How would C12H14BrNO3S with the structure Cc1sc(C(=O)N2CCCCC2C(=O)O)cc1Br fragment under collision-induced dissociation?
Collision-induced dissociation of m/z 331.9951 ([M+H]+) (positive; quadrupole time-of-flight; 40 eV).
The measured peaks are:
94.997 | 3.3
96.002 | 11.6
174.921 | 10.6
202.916 | 100.0
204.919 | 3.0
Collision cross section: 160.5
